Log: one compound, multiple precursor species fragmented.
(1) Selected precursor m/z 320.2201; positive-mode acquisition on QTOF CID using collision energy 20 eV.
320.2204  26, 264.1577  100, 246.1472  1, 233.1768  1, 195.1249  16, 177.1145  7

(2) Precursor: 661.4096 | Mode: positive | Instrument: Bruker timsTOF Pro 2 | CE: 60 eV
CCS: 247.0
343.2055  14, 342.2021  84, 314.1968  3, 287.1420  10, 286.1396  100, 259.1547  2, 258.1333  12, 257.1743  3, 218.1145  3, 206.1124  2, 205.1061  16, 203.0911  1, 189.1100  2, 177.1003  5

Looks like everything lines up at 319.2128 from 320.2201 as [M+H]+, 319.2102 from 661.4096 as [2M+Na]+ neutral.
1. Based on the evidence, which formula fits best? C15H25N7O
2. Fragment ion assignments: from the [2M+Na]+ precursor, 342.2021 C15H25N7NaO+, 286.1396 C11H17N7NaO+, 257.1743 C13H22N4Na+, 205.1061 C8H14N4NaO+
3. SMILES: CC(C)(C)n1ncnc1CN1CCCC(O)(Cn2ccnn2)C1
